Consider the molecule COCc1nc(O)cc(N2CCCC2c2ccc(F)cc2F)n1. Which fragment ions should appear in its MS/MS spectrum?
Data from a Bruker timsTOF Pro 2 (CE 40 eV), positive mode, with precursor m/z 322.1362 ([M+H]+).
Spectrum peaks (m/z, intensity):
290.111	33
270.104	20
182.078	14
167.067	100
147.061	15
137.059	13
127.036	92
89.072	41
Ion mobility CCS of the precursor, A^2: 173.5
